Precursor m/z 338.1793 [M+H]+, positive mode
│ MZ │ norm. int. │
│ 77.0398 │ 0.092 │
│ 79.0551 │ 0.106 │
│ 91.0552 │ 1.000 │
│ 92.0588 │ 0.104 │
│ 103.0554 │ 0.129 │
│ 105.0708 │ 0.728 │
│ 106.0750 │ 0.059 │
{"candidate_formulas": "C18H27NO3S (+2.5 ppm), C14H27NO8 (-4.9 ppm), C10H23F4N5O3 (-5.0 ppm), C15H23N5O4 (-8.8 ppm); 28 CHNOPSFCl formulas within 10 ppm", "formula": "C18H27NO3S", "diagnostic_ions": "77.0398 = phenyl", "smiles": "CC(NC(=O)CS(=O)(=O)C1CCCC1)C(C)(C)c1ccccc1", "instrument": "Bruker timsTOF Pro 2", "collision_energy": "60 eV", "ccs": "179.5"}
